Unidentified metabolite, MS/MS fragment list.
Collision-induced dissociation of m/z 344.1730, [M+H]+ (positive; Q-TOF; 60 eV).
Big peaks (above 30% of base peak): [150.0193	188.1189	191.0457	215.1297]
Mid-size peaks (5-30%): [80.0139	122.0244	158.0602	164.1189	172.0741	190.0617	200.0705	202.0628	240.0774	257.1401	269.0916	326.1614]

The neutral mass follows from [M+H]+ as 344.1730 - 1.0073 = 343.1657 Da.
Within 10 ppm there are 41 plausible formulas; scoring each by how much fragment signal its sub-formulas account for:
C17H21N5O3 +3.7 ppm, 100%
C15H23F2N5S +4.4 ppm, 89%
C11H22N9O2P +6.7 ppm, 90%
Chosen: C17H21N5O3. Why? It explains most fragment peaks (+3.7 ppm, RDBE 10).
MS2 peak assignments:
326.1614 C17H20N5O2+, loss of water (H2O)
191.0457 C9H7N2O3+, loss of C8H15N3
190.0617 C9H8N3O2+, loss of C8H14N2O
164.1189 C9H14N3+, loss of C8H8N2O3
Candidate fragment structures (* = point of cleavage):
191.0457 *C(=O)c1c(C)oc2ncn(C)c(=O)c12
Answer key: N-[3-(2,2-dimethylpropyl)-1H-pyrazol-5-yl]-3,6-dimethyl-4-oxo-3H,4H-furo[2,3-d]pyrimidine-5-carboxamide (C17H21N5O3); SMILES Cc1oc2ncn(C)c(=O)c2c1C(=O)Nc1cc(CC(C)(C)C)n[nH]1
